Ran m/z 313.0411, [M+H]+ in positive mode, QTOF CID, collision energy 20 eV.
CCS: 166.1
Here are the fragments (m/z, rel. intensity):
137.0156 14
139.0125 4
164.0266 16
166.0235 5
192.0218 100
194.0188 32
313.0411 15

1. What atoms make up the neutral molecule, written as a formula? C13H13ClN2O3S
2. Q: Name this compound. 2-{[2-(3-chlorophenyl)-1,3-oxazol-4-yl]methyl}-1lambda6,2-thiazolidine-1,1-dione
3. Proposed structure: O=S1(=O)CCCN1Cc1coc(-c2cccc(Cl)c2)n1
